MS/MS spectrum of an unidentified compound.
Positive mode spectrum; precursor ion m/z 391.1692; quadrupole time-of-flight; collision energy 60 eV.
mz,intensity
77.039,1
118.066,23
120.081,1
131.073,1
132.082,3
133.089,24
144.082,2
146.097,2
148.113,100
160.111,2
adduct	[M+H]+
formula	C20H26N2O4S
smiles	CCc1ccccc1N1CCN(S(=O)(=O)c2cc(OC)ccc2OC)CC1
